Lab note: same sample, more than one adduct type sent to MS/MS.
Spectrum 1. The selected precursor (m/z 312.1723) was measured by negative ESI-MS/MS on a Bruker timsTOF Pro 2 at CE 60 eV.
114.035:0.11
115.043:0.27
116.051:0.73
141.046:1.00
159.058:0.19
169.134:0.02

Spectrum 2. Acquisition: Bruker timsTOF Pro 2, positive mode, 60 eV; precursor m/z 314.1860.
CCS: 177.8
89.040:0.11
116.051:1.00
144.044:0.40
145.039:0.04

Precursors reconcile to 313.1796 from 312.1723 as [M-H]-; 313.1787 from 314.1860 as [M+H]+.
Based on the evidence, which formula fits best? C18H23N3O2. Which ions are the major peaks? from the [M+H]+ precursor, 144.044 C9H6NO+, 116.051 C8H6N+, 89.040 C7H5+. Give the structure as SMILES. CCNC(=O)C1(NC(=O)c2ccc3cc[nH]c3c2)CCCCC1. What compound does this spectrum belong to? N-[1-(ethylcarbamoyl)cyclohexyl]-1H-indole-6-carboxamide.
